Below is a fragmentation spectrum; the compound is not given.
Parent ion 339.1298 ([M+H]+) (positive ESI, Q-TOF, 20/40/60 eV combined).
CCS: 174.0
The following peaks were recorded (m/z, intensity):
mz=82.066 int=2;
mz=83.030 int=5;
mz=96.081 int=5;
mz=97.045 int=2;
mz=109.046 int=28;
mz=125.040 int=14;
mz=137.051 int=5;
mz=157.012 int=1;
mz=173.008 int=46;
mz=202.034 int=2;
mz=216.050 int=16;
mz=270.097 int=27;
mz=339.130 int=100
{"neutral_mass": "338.1213", "precursor_ion": "C15H20FN4O2S+", "fragments": "270.097 C13H17FNO2S+, 216.050 C9H11FNO2S+, 173.008 C7H6FO2S+, 109.046 C7H6F+, 96.081 C6H10N+", "diagnostic_ions": "109.046 = fluorobenzyl", "formula": "C15H19FN4O2S", "rdbe": "8", "groups": "sulfonamide; benzene ring; piperidine; aryl fluoride", "smiles": "Cc1ccc(S(=O)(=O)N2CCCC(Cn3cncn3)C2)c(F)c1"}
